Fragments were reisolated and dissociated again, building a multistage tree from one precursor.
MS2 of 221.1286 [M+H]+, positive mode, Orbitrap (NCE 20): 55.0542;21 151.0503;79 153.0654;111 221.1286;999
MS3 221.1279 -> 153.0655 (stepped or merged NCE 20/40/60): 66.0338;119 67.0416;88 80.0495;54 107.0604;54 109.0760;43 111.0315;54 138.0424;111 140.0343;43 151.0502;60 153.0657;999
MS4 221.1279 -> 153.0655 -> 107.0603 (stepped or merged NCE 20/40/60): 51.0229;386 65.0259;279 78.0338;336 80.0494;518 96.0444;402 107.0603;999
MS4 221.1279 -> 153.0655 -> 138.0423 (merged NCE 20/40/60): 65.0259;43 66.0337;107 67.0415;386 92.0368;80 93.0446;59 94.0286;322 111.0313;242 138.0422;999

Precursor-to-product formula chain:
C12H17N2O2+ -(C5H8)-> C7H9N2O2+ -(CH2O2)-> C6H7N2+
C12H17N2O2+ -(C5H8)-> C7H9N2O2+ -(CH3)-> C6H6N2O2+
1. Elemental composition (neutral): C12H16N2O2
2. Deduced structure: CCC1CCCN1c1cc(C(=O)O)ccn1
3. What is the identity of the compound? 2-(2-ethylpyrrolidin-1-yl)pyridine-4-carboxylic acid
